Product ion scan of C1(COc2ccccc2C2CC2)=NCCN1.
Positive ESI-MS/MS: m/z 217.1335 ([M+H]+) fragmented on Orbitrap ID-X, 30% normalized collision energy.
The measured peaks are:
44.049:124 84.068:999 85.076:32 217.134:236
